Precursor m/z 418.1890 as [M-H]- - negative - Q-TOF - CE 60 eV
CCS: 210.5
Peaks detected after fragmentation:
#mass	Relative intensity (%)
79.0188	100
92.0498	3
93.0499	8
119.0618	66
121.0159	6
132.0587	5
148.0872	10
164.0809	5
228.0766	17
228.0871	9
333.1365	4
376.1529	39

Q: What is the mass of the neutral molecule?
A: 419.1957
Q: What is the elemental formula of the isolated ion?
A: C23H24N5O3-
Q: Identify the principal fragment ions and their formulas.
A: 148.0872 C8H10N3-; 119.0618 C7H7N2-
Q: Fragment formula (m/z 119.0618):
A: C7H7N2-
Q: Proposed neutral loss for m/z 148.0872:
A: C15H14N2O3
Q: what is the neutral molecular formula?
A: C23H25N5O3
Q: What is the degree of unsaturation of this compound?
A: 14
Q: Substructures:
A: amide; benzene ring; furan; pyrazole; pyrimidine
Q: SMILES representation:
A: Cc1oc2ncn(C)c(=O)c2c1C(=O)Nc1cc(C(C)(C)C)nn1Cc1ccccc1
Q: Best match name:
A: N-(1-benzyl-3-tert-butyl-1H-pyrazol-5-yl)-3,6-dimethyl-4-oxo-3H,4H-furo[2,3-d]pyrimidine-5-carboxamide
